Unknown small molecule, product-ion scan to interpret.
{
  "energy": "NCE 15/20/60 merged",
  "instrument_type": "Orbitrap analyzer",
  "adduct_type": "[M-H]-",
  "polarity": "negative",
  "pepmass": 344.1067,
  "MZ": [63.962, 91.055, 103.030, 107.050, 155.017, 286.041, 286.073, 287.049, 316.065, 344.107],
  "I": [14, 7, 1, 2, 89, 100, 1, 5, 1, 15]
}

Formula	C17H19N3O3S
Smiles	c1cc(C)ccc1S(=O)(=O)Nc1ccc2onc(CN(C)C)c2c1
